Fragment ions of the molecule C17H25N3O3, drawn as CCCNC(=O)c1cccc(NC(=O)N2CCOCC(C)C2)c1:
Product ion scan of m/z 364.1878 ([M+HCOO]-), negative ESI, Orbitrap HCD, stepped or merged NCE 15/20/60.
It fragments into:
strong (>30%): 318.1819 [C17H24N3O3-]
medium (5-30%): 41.9984 [CNO-] 44.9979 92.0506 [C6H6N-] 118.0301 [C7H4NO-] 203.0823 [C11H11N2O2-]
weak (<5%): 57.0344 [C3H5O-] 84.0818 [C5H10N-]
